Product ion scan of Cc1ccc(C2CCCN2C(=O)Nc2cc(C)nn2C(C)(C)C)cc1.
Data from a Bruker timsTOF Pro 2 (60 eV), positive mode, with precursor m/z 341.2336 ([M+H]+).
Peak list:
105.0703/100; 130.0783/78; 124.0511/75; 145.1022/56; 117.0704/39
129.0704/32; 98.0719/29; 115.0548/24; 91.0546/24; 128.0626/20
143.0860/15; 96.0557/8; 103.0546/7; 81.0453/6; 79.0546/5
77.0387/5
CCS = 184.0
